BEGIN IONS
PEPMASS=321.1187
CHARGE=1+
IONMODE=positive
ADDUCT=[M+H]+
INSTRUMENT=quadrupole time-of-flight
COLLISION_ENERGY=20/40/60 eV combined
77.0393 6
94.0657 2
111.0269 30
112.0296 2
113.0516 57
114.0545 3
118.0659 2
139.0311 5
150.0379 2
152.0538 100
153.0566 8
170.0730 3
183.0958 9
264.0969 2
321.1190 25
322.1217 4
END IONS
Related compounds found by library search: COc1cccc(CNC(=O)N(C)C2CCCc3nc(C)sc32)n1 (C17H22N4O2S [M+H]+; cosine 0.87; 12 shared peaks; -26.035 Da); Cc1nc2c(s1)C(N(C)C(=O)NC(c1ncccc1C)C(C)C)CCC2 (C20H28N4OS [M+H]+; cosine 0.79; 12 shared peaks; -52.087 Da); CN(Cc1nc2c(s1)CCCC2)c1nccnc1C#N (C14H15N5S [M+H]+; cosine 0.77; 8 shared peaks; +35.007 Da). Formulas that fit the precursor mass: C11H20ClF3N2O3 (-0.1 ppm), C7H19ClF2N8S (+1.3 ppm), C15H17FN4OS (+2.2 ppm), C13H19F2N2O3P (+4.0 ppm), C12H21FN4OS2 (-8.3 ppm); 59 CHNOPSFCl formulas within 10 ppm. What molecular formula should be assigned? C15H17FN4OS. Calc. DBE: 9. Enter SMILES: c12sc(C)nc1CCCC2N(C)C(=O)Nc1ccncc1F.
